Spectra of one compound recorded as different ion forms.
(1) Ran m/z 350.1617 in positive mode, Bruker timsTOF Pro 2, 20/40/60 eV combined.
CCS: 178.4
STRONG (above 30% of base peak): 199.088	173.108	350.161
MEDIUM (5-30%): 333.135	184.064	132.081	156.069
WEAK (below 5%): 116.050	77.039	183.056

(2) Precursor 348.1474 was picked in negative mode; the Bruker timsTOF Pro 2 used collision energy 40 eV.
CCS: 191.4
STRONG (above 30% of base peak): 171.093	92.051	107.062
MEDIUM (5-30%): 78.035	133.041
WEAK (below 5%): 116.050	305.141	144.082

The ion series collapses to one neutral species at 349.1544 from 350.1617 as [M+H]+; 349.1547 from 348.1474 as [M-H]-.
What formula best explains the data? C19H19N5O2
Annotated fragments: from the [M+H]+ precursor, 333.135 C19H17N4O2+; 199.088 C12H11N2O+; 173.108 C11H13N2+; 156.069 C10H8N2+; 77.039 C6H5+
Can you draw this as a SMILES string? O=C(N)Nc1cccc(NC(=O)c2cnn(-c3ccccc3)c2CC)c1
